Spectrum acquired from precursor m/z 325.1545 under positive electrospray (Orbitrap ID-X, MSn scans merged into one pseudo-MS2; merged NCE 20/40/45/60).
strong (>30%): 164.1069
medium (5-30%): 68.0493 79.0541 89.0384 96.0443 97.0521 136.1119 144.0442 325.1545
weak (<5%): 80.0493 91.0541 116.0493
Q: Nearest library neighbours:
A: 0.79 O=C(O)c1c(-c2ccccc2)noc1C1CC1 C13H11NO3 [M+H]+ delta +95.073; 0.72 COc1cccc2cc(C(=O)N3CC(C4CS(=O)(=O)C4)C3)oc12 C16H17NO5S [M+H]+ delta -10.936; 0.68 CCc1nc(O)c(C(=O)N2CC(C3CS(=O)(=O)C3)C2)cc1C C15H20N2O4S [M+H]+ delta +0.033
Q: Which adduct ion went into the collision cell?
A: [M+H]+
Q: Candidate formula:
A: C19H20N2O3
Q: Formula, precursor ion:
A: C19H21N2O3+
Q: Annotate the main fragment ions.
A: 164.1069 C10H14NO+, 144.0442 C9H6NO+, 136.1119 C9H14N+, 96.0443 C5H6NO+, 68.0493 C4H6N+
Q: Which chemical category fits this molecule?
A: Indolecarboxylic acids and derivatives
Q: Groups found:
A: ester, ketone, tertiary amine, benzene ring, indole, piperidine
Q: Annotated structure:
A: O=C(OC1CC2CC3CC(C1)N2CC3=O)c1c[nH]c2ccccc12
Q: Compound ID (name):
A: dolasetron
